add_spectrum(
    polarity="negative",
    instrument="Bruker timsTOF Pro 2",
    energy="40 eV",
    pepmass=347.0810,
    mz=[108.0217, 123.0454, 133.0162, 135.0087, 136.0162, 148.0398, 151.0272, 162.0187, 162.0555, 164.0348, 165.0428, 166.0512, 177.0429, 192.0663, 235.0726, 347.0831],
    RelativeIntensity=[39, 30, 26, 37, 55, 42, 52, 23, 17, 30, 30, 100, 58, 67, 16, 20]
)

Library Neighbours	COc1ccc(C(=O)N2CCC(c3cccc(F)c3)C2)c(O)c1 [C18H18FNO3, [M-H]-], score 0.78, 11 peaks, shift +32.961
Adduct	[M-H]-
Neutral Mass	348.0877
Formula	C17H17ClN2O4
Fragments	192.0663 C10H10NO3-; 166.0512 C8H8NO3-; 148.0398 C8H6NO2-
Smiles	COc1ccc(C(=O)NCCNC(=O)c2ccccc2Cl)c(O)c1
Name	2-chloro-N-{2-[(2-hydroxy-4-methoxyphenyl)formamido]ethyl}benzamide
